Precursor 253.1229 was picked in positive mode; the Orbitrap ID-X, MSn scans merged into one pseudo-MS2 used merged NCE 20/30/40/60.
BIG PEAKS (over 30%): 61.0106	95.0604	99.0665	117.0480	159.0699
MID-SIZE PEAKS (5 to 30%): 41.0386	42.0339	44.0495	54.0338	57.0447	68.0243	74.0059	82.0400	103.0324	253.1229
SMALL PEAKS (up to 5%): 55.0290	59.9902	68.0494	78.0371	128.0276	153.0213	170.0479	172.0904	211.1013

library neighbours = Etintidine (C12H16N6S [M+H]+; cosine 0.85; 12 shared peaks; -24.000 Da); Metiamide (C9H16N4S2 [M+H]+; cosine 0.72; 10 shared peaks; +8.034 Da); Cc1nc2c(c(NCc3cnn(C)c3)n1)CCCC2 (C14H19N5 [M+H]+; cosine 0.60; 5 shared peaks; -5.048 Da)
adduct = [M+H]+
formula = C10H16N6S
name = cimetidine
smiles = [nH]1cnc(CSCCNC(=NC)NC#N)c1C
